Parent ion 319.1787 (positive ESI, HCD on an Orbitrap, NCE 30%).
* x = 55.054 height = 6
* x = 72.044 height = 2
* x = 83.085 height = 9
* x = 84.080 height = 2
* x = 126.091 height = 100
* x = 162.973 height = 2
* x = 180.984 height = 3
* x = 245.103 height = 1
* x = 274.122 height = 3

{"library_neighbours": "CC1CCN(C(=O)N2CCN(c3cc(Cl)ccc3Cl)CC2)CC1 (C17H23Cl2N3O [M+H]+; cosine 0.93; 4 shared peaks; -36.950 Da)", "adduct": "[M+H]+", "formula": "C13H26N4O3S", "smiles": "CC1CCN(C(=O)N2CCN(S(=O)(=O)N(C)C)CC2)CC1", "name": "N,N-dimethyl-4-(4-methylpiperidine-1-carbonyl)piperazine-1-sulfonamide"}
